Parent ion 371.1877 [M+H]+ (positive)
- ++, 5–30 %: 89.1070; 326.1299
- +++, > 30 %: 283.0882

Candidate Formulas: C20H23FN4O2 (-0.2 ppm), C16H28F2O7 (+0.3 ppm), C15H24ClFN8 (+2.1 ppm), C13H20F2N10O (+3.9 ppm), C23H30S2 (+4.1 ppm); 32 CHNOPSFCl formulas within 5 ppm
Formula: C20H23FN4O2
Fragments: 326.1299 C18H17FN3O2+, 283.0882 C16H12FN2O2+, 89.1070 C4H13N2+
Neutral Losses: C2H7N (dimethylamine or ethylamine) to 326.1299
Class: Indoles and derivatives / Indolines
Smiles: c1c(F)ccc2c1C(=Cc1[nH]c(C)c(C(=O)NCCNCC)c1C)C(=O)N2
Name: N-Desethyl Sunitinib
Instrument: Orbitrap ID-X
Collision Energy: NCE 20
